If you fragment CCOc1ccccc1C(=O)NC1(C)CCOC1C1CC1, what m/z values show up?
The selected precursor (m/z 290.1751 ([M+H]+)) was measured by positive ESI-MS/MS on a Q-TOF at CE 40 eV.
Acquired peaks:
77.0390 0.10 | 79.0546 0.10 | 81.0698 0.09 | 91.0546 0.16 | 93.0337 0.09 | 93.0705 0.15 | 103.0545 0.14 | 121.0290 1.00 | 121.0654 0.99 | 125.0960 0.08 | 131.0498 0.28 | 149.0603 0.41
CCS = 165.8
